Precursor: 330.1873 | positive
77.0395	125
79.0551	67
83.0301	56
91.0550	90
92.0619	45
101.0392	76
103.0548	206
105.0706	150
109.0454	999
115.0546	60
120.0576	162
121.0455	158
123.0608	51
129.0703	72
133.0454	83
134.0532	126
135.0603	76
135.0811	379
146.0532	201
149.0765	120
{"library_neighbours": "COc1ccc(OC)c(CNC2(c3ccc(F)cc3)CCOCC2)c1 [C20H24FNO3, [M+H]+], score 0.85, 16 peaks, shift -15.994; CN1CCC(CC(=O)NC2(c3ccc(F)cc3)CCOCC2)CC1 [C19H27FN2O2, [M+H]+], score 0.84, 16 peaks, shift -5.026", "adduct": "[M+H]+", "formula": "C20H24FNO2", "precursor_ion": "C20H25FNO2+", "smiles": "COc1cc(CNC2(c3cccc(F)c3)CCOCC2)ccc1C", "name": "4-(3-fluorophenyl)-N-[(3-methoxy-4-methylphenyl)methyl]oxan-4-amine", "instrument": "Bruker timsTOF Pro 2", "collision_energy": "60 eV", "ccs": "180.4"}
